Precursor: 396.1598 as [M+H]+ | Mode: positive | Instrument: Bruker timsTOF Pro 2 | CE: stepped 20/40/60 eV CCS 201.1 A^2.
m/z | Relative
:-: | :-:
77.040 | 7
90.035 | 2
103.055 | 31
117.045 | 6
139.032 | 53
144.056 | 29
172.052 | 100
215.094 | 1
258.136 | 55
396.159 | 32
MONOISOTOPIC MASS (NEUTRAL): 395.1513. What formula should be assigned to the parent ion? C21H23ClN5O+. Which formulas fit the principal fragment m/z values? 258.136 C13H16N5O+, 144.056 C8H6N3+, 139.032 C8H8Cl+, 103.055 C8H7+, 77.040 C6H5+. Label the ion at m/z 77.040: C6H5+. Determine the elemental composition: C21H22ClN5O. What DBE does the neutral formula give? 13. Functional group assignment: amide, tertiary amine, benzene ring, piperazine, aryl chloride. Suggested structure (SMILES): CC(c1ccccc1Cl)N1CCN(C(=O)c2ccc(-c3ncn[nH]3)cc2)CC1.
